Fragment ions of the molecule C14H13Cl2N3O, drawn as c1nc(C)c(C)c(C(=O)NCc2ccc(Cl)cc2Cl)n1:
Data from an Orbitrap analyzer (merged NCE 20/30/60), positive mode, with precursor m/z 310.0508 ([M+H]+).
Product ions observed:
mass/charge;height
158.9763;100.0
310.0511;32.1
109.0759;11.7
135.0552;5.8
82.0648;4.3
122.9994;4.2
107.0602;3.9
137.0709;2.0
